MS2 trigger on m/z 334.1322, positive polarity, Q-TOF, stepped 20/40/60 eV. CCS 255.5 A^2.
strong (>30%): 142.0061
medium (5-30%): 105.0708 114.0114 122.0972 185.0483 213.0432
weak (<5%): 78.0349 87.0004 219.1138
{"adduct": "[M+H]+", "formula": "C17H20ClN3O2", "smiles": "CC(NC(=O)c1cc(Cl)cn1C)C(=O)NCCc1ccccc1"}
